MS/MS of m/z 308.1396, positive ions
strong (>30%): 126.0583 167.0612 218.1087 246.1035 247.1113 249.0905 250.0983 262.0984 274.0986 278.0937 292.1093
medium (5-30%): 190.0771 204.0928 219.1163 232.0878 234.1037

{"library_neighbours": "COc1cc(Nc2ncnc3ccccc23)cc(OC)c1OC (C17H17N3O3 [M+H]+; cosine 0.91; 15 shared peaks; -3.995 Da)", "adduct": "[M+H]+", "candidate_formulas": "C13H20F3N3S (-2.2 ppm), C15H18FN3O3 (-2.9 ppm), C16H22NO3P (-4.6 ppm); 16 CHNOPSFCl formulas within 5 ppm", "formula": "C15H18FN3O3", "name": "6-Ethyl-5-fluoro-N-(3,4,5-trimethoxyphenyl)pyrimidin-4-amine", "smiles": "CCc1ncnc(Nc2cc(OC)c(OC)c(OC)c2)c1F", "instrument": "Orbitrap ID-X", "collision_energy": "60% (normalized)"}
